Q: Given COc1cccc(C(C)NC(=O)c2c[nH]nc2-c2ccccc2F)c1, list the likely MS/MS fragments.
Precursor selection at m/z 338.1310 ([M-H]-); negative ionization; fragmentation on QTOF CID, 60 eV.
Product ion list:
(90.0358, 6)|(112.0321, 37)|(113.0398, 12)|(114.0352, 32) (C8H4N-)|(132.0385, 27)|(133.0465, 21)|(139.0304, 24) (C9H3N2-)|(140.0272, 33)|(140.0373, 14) (C9H4N2-)|(141.0459, 52) (C9H5N2-)|(155.0485, 14)|(161.0522, 100) (C9H6FN2-)|(168.0331, 48) (C10H4N2O-)|(183.0446, 20)|(184.0498, 11)|(202.0425, 8) (C10H5FN3O-).
Ion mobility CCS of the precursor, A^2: 182.0
